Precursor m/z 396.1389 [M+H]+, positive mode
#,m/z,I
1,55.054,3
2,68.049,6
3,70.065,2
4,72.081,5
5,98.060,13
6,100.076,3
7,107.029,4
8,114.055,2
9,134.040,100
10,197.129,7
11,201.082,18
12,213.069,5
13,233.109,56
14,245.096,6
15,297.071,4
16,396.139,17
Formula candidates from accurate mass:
C18H22FN3O4S (+0.3 ppm), C10H26FN5O6S2 (+1.9 ppm), C13H17N9O6 (+3.7 ppm), C16H27FNO5PS (-3.9 ppm), C15H21ClF3N5O2 (-5.0 ppm); 68 CHNOPSFCl formulas within 5 ppm
Predicted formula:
C18H22FN3O4S
Top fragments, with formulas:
245.096 C10H17N2O3S+, 197.129 C10H17N2O2+, 134.040 C8H5FN+, 98.060 C5H8NO+, 68.049 C4H6N+
Structure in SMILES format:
COC1CC(C(=O)N2CCCC2)N(S(=O)(=O)Cc2cc(C#N)ccc2F)C1
Library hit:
4-fluoro-3-({[(2S,4S)-4-methoxy-2-(pyrrolidine-1-carbonyl)pyrrolidin-1-yl]sulfonyl}methyl)benzonitrile
Instrument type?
Orbitrap ID-X
Energy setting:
merged NCE 20/30/60
